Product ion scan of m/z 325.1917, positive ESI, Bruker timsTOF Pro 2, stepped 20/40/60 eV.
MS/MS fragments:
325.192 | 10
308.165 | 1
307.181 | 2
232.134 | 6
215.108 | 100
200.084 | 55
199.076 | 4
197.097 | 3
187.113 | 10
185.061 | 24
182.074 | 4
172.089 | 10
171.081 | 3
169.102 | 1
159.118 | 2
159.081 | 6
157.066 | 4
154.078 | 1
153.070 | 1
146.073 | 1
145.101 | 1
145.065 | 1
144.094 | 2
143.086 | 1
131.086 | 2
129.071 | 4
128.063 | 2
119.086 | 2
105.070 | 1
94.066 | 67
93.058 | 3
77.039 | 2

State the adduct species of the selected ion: [M+H]+. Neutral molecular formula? C20H24N2O2. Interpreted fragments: 232.134 C14H18NO2+, 215.108 C14H15O2+, 200.084 C13H12O2+, 187.113 C13H15O+, 185.061 C12H9O2+, 172.089 C12H12O+, 159.081 C11H11O+, 94.066 C6H8N+. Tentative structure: Cc1cc2c(cc1C)C1(CCO2)CC1C(=O)NCCc1ccc[nH]1.
